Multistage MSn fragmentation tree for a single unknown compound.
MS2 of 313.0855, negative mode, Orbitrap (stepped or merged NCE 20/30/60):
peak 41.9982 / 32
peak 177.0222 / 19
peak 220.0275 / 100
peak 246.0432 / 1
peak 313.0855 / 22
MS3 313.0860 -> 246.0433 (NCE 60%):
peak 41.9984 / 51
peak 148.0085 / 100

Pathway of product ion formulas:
C16H14ClN4O- -(C4H5N)-> C12H9ClN3O-
Q: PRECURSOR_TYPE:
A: [M-H]-
Q: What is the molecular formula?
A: C16H15ClN4O
Q: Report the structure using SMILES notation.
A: CC(NC(=O)c1cn[nH]c1-c1cccc(Cl)c1)c1ccc[nH]1
